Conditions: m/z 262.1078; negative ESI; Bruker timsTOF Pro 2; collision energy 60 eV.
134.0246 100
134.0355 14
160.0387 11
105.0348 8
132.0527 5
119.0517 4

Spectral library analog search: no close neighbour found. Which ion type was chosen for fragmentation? [M-H]-. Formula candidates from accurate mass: C12H19F2NOS (-1.8 ppm), C14H17NO4 (-2.6 ppm), C7H14F5N5 (-7.1 ppm), C15H13N5 (-7.7 ppm), C10H21N3OS2 (+9.4 ppm); 16 CHNOPSFCl formulas within 10 ppm. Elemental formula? C14H17NO4. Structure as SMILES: COC(=O)COc1cccc(NC(=O)C2CCC2)c1.
